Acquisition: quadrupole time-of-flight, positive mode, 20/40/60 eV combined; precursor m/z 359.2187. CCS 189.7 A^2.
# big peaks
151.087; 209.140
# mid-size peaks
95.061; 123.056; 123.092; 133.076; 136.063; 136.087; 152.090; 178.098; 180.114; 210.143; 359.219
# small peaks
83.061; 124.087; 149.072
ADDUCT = [M+H]+
CANDIDATE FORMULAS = C18H26N6O2 (-0.8 ppm), C17H30F4O3 (-4.7 ppm), C26H27F (+4.9 ppm); 40 CHNOPSFCl formulas within 10 ppm
FORMULA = C18H26N6O2
FRAGMENTS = 209.140 C10H17N4O+, 178.098 C9H12N3O+, 151.087 C8H11N2O+, 123.056 C6H7N2O+, 95.061 C5H7N2+
SMILES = c1nn(C)cc1C1CN(C(=O)c2c(C)n[nH]c2C(C)C)CC1C(=O)NC
